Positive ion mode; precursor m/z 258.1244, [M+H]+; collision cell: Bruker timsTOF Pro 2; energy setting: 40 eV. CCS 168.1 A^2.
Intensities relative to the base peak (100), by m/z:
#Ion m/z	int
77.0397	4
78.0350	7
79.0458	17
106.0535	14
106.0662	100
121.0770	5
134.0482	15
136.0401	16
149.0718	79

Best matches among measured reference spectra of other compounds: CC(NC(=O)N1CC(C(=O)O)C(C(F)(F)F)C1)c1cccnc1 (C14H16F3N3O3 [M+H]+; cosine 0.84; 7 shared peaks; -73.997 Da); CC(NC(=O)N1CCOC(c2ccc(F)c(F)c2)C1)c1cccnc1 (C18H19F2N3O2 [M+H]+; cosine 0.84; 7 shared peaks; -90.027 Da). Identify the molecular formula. C14H15N3O2. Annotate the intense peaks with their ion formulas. 149.0718 C8H9N2O+; 136.0401 C7H6NO2+; 106.0662 C7H8N+. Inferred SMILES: CC(NC(=O)c1cc(C2CC2)on1)c1cccnc1.
